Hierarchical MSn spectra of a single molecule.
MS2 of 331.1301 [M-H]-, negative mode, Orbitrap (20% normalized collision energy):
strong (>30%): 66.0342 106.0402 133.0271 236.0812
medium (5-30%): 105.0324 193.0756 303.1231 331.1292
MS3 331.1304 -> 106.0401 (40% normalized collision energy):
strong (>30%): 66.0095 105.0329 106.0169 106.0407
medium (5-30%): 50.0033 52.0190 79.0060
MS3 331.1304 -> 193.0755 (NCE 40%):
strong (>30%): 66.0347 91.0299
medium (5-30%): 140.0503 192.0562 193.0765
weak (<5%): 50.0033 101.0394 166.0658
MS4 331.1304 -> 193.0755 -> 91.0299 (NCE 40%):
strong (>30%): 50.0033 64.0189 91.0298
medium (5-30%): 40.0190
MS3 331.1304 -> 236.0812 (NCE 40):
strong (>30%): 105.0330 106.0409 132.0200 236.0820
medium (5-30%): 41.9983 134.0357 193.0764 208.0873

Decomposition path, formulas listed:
C18H15N6O- -(C6H7O)-> C12H8N6-
{"formula": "C18H16N6O", "smiles": "n1nc2c(NC(=O)C(Cc3ccccc3)n3cccc3)cccn2n1"}
